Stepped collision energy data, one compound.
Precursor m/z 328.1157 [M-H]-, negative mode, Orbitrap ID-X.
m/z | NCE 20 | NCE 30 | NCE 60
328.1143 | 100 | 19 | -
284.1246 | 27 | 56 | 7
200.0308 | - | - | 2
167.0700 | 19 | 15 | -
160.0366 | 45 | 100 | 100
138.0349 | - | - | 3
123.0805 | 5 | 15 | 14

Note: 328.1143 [C16H17F3NO3-] is the top peak at low CE, replaced by 160.0366 [C7H5F3N-] once the energy is high.
fragments: 284.1246 C15H17F3NO-; 160.0366 C7H5F3N-; 123.0805 C8H11O-
formula: C16H18F3NO3
smiles: O=C(O)CC1(CC(=O)Nc2ccc(C(F)(F)F)cc2)CCCC1
